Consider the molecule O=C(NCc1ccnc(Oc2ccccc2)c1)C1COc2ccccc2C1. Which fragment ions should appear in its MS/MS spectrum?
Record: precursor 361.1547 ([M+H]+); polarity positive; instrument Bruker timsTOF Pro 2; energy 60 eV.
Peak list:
M/Z                 Relative intensity
=======================================
77.0387             19
105.0702            74
156.0815            100
172.0765            48
184.0763            52
185.0837            33
201.1026            20
255.1131            19
Ion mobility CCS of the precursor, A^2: 184.6
